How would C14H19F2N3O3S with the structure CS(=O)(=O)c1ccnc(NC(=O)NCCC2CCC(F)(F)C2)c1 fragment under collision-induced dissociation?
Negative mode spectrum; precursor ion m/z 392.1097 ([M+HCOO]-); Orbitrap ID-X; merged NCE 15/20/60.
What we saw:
mz,Abund [%],Annotation
44.9978,2,
78.9854,6,CH3O2S-
92.0375,6,C5H4N2-
107.0609,20,C6H7N2-
108.0324,3,
155.9993,23,
171.0227,89,
346.1040,100,C14H18F2N3O3S-
